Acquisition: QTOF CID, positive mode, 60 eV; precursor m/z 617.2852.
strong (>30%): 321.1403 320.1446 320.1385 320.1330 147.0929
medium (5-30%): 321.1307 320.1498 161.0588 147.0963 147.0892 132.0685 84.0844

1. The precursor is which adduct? [2M+Na]+
2. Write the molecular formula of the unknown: C17H19N3O2
3. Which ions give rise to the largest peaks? 161.0588 C10H9O2+, 147.0929 C9H11N2+, 132.0685 C8H8N2+
4. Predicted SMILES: Cc1ccnc(C(NC(=O)Cc2ccc(O)cc2)C2CC2)n1
5. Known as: N-[cyclopropyl(4-methylpyrimidin-2-yl)methyl]-2-(4-hydroxyphenyl)acetamide
